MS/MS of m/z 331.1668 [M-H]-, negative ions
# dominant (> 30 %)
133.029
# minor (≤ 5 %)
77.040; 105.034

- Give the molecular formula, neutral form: C18H24N2O4
- Note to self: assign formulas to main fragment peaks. 133.029 C8H5O2-, 77.040 C6H5-
- Compound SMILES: O1CCN(C(=O)C2CCN(C(=O)Cc3ccccc3O)CC2)CC1
- Which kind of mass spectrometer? Bruker timsTOF Pro 2
- Which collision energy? 40 eV
- CCS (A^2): 175.1
